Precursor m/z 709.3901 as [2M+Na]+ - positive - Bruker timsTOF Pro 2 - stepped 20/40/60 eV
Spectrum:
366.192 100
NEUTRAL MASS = 343.2008
FORMULA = C18H25N5O2
PRECURSOR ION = C36H50N10NaO4+
